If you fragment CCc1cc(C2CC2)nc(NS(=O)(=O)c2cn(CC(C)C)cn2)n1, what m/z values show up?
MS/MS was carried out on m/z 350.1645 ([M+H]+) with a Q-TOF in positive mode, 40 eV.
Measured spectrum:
69.0451:9 C3H5N2+, 84.0813:18, 96.0811:5, 123.0923:10 C7H11N2+, 125.1077:22 C7H13N2+, 130.9915:18 C3H3N2O2S+, 162.1032:25 C9H12N3+, 164.1181:7 C9H14N3+, 187.0543:100, 189.0505:5, 226.0650:10 C9H12N3O2S+, 350.1654:7 C16H24N5O2S+
